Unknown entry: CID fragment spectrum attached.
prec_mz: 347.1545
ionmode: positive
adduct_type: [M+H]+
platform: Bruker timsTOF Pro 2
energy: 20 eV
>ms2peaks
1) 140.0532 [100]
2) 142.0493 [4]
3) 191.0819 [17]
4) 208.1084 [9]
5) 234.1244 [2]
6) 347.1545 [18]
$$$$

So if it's [M+H]+, the molecule itself is 347.1545 - 1.0073 = 346.1472 Da.
Taking C17H22N4O2S from the 69 candidates at 10 ppm (+2.5 ppm error, RDBE 9).
Fragment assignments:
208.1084 C10H14N3O2+, loss of C7H9NS
191.0819 C10H11N2O2+, loss of C7H12N2S
140.0532 C7H10NS+, loss of C10H13N3O2
Fragment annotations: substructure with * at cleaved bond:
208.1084 *NC(=O)c1cccnc1N1CCOCC1
191.0819 *C(=O)c1cccnc1N1CCOCC1
140.0532 *C(C)c1sc(C)nc1C
Confirmed: Cc1nc(C)c(C(C)NC(=O)c2cccnc2N2CCOCC2)s1 (C17H22N4O2S).
